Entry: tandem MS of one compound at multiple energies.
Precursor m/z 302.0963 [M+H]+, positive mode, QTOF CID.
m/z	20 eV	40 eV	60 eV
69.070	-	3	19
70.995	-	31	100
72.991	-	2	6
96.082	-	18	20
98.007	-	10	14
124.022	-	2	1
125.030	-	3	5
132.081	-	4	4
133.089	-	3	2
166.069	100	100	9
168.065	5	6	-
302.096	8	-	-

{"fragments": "166.069 C9H12NS+; 98.007 C4H4NS+; 69.070 C5H9+", "formula": "C15H15N3O2S", "smiles": "O=c1oc2cccnc2n1Cc1csc(C2CCCC2)n1"}
